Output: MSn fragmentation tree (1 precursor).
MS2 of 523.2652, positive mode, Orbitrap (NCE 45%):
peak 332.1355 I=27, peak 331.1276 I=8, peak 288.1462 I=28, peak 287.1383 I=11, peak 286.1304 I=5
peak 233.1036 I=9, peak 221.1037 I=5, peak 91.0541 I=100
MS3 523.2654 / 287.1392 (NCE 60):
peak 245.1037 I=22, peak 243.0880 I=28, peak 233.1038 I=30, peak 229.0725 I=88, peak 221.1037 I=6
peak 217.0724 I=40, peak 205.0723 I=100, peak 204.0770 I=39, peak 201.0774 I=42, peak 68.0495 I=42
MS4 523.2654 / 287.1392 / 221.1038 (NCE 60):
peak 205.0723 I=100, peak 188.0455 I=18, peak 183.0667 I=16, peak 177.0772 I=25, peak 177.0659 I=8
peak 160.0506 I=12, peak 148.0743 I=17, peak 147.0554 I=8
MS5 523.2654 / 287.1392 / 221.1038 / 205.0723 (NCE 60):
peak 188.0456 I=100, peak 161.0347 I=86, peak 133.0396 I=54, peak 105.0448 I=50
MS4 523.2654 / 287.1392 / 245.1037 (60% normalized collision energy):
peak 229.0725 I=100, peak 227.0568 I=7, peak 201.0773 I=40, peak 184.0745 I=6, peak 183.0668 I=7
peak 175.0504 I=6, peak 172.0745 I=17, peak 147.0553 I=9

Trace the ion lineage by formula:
C27H35N6O5+, minus C11H16N4O2 gives C16H19N2O3+, minus C4H4N gives C12H15NO3+, minus CH4 gives C11H11NO3+
C27H35N6O5+, minus C11H16N4O2 gives C16H19N2O3+, minus C2H4N gives C14H15NO3+
{"adduct": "[M+H]+", "formula": "C27H34N6O5", "smiles": "O=C(NC(C)(C)C)C1CN(c2nc(N)c3cc(OC)c(OC)cc3n2)CCN1C(=O)OCc1ccccc1"}
